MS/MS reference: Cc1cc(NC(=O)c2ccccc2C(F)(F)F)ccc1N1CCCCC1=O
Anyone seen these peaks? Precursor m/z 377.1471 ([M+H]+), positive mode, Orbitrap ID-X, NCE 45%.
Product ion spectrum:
LARGE at m/z 337.134 [C20H18FN2O2+], 357.141 [C20H19F2N2O2+].
MEDIUM at m/z 188.107 [C12H14NO+], 319.124 [C20H16FN2O+], 173.021 [C8H4F3O+], 317.128 [C20H17N2O2+], 377.147 [C20H20F3N2O2+], 238.067 [C15H9FNO+].
SMALL at m/z 147.080, 278.079 [C15H11F3NO+], 258.073 [C15H10F2NO+], 82.065 [C5H8N+], 130.029 [C8H4NO+], 293.109 [C18H14FN2O+], 256.077, 187.099 [C12H13NO+].
